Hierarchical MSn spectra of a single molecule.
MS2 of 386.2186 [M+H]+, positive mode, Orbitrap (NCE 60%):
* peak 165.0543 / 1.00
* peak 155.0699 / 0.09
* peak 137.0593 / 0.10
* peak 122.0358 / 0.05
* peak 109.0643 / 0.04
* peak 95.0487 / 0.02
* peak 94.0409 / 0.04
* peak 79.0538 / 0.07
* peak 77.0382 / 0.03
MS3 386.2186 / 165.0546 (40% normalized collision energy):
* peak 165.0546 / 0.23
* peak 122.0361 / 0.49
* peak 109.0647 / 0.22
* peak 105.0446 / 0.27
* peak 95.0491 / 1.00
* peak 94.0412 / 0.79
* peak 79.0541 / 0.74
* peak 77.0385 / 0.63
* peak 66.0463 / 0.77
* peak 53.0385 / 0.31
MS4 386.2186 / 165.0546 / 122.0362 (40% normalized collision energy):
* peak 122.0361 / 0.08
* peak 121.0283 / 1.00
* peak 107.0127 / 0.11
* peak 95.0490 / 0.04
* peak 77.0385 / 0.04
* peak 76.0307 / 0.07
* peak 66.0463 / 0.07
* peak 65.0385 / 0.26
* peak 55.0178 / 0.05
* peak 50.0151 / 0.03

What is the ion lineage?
C20H28N5O3+, minus C11H19N5 gives C9H9O3+, minus C2H3O gives C7H6O2+
{"formula": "C20H27N5O3", "name": "2-[4-(3,4-dimethoxybenzoyl)piperazin-1-yl]-N-ethyl-6-methylpyrimidin-4-amine", "smiles": "CCNc1cc(C)nc(N2CCN(C(=O)c3ccc(OC)c(OC)c3)CC2)n1"}
